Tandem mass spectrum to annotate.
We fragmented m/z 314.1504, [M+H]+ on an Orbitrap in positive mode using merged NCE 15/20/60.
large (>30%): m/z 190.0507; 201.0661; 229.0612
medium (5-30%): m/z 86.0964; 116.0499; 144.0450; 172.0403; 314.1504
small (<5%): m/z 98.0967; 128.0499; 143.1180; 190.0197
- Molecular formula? C17H19N3O3
- List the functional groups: amide; benzene ring; pyridine; pyrrolidine
- In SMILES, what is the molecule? CC1CCN(C(=O)CNC(=O)c2c[nH]c3ccccc3c2=O)C1
- Proposed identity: 4-hydroxy-N-[2-(3-methylpyrrolidin-1-yl)-2-oxoethyl]quinoline-3-carboxamide
